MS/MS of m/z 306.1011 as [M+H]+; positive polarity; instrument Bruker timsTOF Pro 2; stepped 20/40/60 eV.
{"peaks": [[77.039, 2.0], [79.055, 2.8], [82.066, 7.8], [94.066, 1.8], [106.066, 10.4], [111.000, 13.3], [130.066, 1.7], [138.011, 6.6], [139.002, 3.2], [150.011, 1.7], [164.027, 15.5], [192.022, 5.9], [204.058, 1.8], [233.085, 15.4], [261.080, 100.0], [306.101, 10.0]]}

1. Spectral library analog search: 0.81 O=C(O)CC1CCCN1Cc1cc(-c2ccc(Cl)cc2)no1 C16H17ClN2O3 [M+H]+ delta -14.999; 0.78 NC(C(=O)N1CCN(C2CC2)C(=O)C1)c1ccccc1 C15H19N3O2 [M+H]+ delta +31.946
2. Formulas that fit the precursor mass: C12H17ClFN3O3 (-1.4 ppm), C15H16ClN3O2 (+2.4 ppm), C11H22Cl2FNO3 (-7.4 ppm); 49 CHNOPSFCl formulas within 10 ppm
3. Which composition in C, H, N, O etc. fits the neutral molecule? C15H16ClN3O2
4. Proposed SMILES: C1(C(N)=O)CCCN1Cc1cc(-c2ccc(Cl)cc2)no1
5. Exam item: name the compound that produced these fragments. (2R)-1-{[3-(4-chlorophenyl)-1,2-oxazol-5-yl]methyl}pyrrolidine-2-carboxamide
